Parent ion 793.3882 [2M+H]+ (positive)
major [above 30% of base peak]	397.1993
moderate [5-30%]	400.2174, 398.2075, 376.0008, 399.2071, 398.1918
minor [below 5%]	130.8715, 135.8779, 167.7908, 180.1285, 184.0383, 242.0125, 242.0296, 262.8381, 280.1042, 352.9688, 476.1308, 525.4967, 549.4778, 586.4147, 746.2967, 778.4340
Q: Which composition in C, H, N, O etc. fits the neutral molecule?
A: C20H24N6O3
Q: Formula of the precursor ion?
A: C40H49N12O6+
Q: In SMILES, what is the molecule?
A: COC1(c2nc(-c3ccccn3)no2)CCN(C(=O)c2cc(C(C)C)[nH]n2)CC1
Q: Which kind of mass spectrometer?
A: Bruker timsTOF Pro 2
Q: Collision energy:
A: 20/40/60 eV combined
Q: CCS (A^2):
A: 265.1
